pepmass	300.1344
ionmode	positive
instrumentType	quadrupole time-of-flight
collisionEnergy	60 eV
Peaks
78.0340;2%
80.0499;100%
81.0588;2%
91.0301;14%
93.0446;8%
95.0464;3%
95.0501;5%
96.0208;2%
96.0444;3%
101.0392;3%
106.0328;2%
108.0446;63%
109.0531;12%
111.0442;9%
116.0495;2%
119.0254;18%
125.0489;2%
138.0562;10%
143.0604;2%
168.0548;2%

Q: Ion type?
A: [M+H]+
Q: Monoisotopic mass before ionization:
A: 299.1270
Q: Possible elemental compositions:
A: C16H17N3O3 (+0.4 ppm), C10H18N7O2P (+3.9 ppm), C11H17F4N3O2 (+4.8 ppm), C14H22NO4P (-5.1 ppm); 31 CHNOPSFCl formulas within 10 ppm
Q: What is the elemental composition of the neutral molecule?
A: C16H17N3O3
Q: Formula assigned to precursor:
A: C16H18N3O3+
Q: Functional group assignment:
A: amide; methoxy; nitrile; benzene ring
Q: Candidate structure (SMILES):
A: COc1ccc(NC(=O)c2cc(C#N)c[nH]2)cc1OC(C)C
Q: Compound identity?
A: 4-cyano-N-[4-methoxy-3-(propan-2-yloxy)phenyl]-1H-pyrrole-2-carboxamide
